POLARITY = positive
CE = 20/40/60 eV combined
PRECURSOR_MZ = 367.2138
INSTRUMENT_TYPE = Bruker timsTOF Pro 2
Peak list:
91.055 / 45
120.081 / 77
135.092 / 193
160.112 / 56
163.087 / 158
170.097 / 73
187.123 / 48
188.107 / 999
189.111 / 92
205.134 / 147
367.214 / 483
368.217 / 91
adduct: [M+H]+
formula: C21H26N4O2
name: N-[2-(2-oxopyrrolidin-1-yl)-1-phenylethyl]-2-(4,5,6,7-tetrahydro-1H-indazol-3-yl)acetamide
smiles: O=C(Cc1n[nH]c2c1CCCC2)NC(CN1CCCC1=O)c1ccccc1
